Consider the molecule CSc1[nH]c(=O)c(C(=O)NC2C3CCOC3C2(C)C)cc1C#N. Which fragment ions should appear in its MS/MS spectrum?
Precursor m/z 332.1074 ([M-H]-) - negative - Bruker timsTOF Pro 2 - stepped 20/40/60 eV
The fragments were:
Faint (<5%): 117.010 / 136.010 / 216.078 / 261.061 / 262.067 | Moderate (5-30%): 119.026 / 214.062 / 246.035 / 260.050 / 286.118 | Intense (>30%): 332.107
